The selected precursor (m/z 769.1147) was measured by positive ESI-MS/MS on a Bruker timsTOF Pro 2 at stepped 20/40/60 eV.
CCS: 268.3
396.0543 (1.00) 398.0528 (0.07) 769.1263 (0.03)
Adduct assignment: [2M+Na]+. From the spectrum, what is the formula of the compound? C16H12FN5O3S.
